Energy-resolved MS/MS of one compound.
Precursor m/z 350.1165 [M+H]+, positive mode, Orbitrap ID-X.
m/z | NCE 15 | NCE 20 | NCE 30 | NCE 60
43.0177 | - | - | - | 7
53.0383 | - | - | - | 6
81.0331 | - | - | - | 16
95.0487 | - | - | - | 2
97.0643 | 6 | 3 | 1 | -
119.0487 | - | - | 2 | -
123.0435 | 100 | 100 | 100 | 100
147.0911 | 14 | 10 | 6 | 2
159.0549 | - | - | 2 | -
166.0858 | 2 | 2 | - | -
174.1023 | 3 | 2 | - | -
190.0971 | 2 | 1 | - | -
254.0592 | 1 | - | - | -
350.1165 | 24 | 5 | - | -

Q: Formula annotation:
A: C16H19N3O4S
Q: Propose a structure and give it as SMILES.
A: Cc1cc(C(=O)NCCN2c3ccccc3N(C)S2(=O)=O)c(C)o1
